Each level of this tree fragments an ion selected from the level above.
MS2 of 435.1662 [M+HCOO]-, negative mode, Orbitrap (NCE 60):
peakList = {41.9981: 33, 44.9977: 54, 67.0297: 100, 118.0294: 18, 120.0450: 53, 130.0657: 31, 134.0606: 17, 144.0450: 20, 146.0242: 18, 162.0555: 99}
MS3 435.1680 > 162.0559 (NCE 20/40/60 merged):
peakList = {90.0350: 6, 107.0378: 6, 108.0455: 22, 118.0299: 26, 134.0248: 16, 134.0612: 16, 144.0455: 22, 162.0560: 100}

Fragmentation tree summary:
C23H23N4O5- -(C14H15N3O3)-> C9H8NO2-
FORMULA: C22H22N4O3
SMILES: c1(CNC(=O)CN2C(=O)C(C)Oc3ccccc32)ccccc1Cn1ccnc1
